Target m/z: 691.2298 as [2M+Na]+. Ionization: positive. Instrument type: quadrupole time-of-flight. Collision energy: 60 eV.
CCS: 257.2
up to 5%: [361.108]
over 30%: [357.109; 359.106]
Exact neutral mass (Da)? 334.1197. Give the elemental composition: C16H19ClN4O2.
